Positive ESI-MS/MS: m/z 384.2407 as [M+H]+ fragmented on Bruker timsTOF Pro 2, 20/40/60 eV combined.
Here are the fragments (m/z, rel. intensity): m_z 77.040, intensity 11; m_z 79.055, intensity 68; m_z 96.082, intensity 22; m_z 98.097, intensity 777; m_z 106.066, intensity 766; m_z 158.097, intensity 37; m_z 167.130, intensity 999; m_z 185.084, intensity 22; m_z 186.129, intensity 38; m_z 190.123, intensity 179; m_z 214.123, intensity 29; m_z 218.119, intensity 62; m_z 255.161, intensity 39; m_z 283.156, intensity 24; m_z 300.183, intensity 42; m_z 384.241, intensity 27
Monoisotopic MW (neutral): 383.2321
Candidate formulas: C13H31ClFN9O (+2.6 ppm), C21H29N5O2 (+3.4 ppm), C18H39ClNO3P (-5.7 ppm), C26H29N3 (-7.1 ppm); 35 CHNOPSFCl formulas within 10 ppm
Q: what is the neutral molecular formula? C21H29N5O2
What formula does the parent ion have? C21H30N5O2+
Top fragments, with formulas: 190.123 C12H16NO+; 167.130 C8H15N4+; 106.066 C7H8N+; 98.097 C6H12N+; 79.055 C6H7+
Putative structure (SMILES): CC(C)CC(=O)NC(C(=O)N1CCC(Cn2ccnn2)CC1)c1ccccc1
